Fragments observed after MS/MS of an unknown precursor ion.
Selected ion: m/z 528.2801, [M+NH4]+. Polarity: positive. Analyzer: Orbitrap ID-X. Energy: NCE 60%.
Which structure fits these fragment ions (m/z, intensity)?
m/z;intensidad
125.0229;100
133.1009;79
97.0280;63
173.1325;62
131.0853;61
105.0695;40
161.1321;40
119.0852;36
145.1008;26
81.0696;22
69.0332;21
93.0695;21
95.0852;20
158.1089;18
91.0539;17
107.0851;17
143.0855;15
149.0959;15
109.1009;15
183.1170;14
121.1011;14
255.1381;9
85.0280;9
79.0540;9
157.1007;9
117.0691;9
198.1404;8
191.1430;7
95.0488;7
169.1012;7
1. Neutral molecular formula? C26H38O10
2. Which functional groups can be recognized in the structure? lactone; ketone; alcohol; glycoside
3. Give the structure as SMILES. C=C1CCC2C(C)(CO)C(OC3OC(CO)C(O)C(O)C3O)CCC2(C)C1C(=O)CC1=CCOC1=O
